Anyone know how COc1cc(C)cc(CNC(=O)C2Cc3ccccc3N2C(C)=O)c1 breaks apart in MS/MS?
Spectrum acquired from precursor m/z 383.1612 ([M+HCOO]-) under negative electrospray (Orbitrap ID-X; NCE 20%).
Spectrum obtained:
mz = np.array([44.998,295.145,337.155])
int = np.array([100,80,36])
ion = ["","C18H19N2O2-","C20H21N2O3-"]
